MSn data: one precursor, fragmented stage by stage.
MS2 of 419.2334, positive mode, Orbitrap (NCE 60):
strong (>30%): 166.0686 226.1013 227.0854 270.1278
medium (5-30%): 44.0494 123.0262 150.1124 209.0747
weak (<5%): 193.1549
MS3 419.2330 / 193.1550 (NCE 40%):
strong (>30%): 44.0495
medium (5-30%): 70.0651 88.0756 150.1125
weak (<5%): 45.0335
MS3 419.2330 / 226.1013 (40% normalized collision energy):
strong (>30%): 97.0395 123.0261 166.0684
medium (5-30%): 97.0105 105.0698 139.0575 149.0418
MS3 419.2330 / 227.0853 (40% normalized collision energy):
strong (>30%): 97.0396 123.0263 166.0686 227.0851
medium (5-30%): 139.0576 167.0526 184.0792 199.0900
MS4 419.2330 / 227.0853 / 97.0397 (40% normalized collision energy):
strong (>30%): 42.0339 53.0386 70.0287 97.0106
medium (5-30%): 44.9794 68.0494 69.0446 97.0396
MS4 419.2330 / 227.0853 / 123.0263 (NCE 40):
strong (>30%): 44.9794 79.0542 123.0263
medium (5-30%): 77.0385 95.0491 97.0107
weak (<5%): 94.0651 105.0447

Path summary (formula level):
C18H35N4O5S+, minus C10H14N2O2S gives C8H21N2O3+
C18H35N4O5S+, minus C8H19NO4 gives C10H16N3OS+
1. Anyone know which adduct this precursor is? [M+H]+
2. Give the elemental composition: C18H34N4O5S
3. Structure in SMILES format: NCCOCCOCCOCCNC(=O)CCCCC1SCC2NC(=O)NC21
4. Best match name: Biotin-PEG3-Amine
